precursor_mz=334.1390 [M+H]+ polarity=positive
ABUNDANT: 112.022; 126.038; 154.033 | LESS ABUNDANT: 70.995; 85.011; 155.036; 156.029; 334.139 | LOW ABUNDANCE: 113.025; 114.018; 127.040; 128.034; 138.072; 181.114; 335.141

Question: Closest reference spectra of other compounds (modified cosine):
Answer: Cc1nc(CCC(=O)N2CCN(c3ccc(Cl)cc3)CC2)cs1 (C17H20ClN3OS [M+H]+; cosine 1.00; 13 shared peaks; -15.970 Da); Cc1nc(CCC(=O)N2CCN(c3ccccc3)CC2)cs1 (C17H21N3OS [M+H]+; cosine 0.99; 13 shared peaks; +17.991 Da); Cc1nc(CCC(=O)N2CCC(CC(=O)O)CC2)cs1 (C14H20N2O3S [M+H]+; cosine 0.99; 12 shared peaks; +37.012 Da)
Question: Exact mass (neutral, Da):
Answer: 333.1311
Question: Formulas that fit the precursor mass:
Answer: C12H23F3NO4P (+0.1 ppm), C17H20FN3OS (+1.8 ppm), C13H26ClF2NO2S (-7.1 ppm); 53 CHNOPSFCl formulas within 10 ppm
Question: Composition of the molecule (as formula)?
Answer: C17H20FN3OS
Question: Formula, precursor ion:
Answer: C17H21FN3OS+
Question: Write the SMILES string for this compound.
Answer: Cc1nc(CCC(=O)N2CCN(c3ccc(F)cc3)CC2)cs1
Question: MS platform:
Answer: Bruker timsTOF Pro 2
Question: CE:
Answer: 20/40/60 eV combined
Question: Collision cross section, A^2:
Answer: 183.6
